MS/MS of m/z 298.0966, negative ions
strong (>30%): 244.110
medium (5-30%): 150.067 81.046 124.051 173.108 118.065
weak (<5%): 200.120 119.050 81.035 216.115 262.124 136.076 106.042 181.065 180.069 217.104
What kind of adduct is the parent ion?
[M+Cl]-
exact_mass_neutral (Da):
263.1270
Which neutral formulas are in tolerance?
C13H17N3O3 (+0.8 ppm), C8H18ClN7O (+4.0 ppm), C11H14FN7 (-8.6 ppm); 11 CHNOPSFCl formulas within 10 ppm
Which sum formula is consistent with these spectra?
C13H17N3O3
What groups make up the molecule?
carboxylic acid, amide, pyrazole
Top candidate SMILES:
OC(=O)C1CC2CC(NC(=O)c3n[nH]cc3C)C2C1
Common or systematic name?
rac-(1R,5R,6S)-6-(4-methyl-1H-pyrazole-3-amido)bicyclo[3.2.0]heptane-3-carboxylic acid
Instrument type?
Bruker timsTOF Pro 2
Which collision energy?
40 eV
Collision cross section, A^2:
165.4
